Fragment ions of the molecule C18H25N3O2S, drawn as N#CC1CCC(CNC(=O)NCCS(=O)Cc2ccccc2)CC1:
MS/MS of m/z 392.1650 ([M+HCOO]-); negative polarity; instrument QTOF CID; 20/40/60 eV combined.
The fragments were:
strong: 180.114; 301.112; 346.160; 392.165. medium: 192.115; 206.129; 236.086; 254.097.
